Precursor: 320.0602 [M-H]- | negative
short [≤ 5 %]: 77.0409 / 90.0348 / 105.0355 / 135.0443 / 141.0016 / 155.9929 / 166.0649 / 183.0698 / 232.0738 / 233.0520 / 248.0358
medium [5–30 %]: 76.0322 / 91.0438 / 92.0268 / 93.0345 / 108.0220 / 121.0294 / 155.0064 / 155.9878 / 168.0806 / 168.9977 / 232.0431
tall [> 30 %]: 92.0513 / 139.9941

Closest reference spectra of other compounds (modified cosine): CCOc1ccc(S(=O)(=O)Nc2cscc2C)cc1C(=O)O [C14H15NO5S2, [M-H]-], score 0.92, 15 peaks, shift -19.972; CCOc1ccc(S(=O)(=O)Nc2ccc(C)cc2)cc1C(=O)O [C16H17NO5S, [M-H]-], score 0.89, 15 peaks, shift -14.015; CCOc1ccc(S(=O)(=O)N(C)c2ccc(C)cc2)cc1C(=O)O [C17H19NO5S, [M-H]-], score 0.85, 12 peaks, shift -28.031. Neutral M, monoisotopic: 321.0671. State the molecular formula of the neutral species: C15H15NO5S. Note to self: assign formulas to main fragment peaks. 139.9941 C6H4O2S-; 108.0220 C6H4O2-; 92.0513 C6H6N-. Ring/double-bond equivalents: 9. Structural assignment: CCOc1ccc(S(=O)(=O)Nc2ccccc2)cc1C(=O)O. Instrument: Bruker timsTOF Pro 2. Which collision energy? 40 eV. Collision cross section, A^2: 172.7.
